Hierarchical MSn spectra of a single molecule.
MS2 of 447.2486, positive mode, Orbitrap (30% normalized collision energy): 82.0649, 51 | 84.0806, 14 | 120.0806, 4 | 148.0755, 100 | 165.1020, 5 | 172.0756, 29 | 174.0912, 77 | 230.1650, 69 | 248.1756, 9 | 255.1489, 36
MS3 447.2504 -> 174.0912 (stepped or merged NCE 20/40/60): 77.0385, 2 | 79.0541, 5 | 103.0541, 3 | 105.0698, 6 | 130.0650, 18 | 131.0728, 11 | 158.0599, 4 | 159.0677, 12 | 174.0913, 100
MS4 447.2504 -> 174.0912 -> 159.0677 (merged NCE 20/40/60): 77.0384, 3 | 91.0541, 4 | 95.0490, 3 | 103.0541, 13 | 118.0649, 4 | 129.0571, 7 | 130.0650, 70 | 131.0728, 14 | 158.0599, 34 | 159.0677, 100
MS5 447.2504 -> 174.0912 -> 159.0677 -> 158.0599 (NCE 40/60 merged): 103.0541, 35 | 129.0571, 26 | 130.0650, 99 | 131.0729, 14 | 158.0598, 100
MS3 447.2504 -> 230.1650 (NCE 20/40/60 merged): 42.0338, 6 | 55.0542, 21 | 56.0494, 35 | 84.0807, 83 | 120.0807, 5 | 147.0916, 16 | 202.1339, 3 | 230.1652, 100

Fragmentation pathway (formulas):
C25H31N6O2+ -(C14H19N5O)-> C11H12NO+ -(CH3)-> C10H9NO+ -(H)-> C10H8NO+
C25H31N6O2+ -(C11H11N3O2)-> C14H20N3+
1. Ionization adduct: [M+H]+
2. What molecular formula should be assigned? C25H30N6O2
3. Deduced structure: Cc1ccc(-n2cc(C(=O)N3CCC(NC(=O)c4cccc(N(C)C)c4)CC3)nn2)cc1C
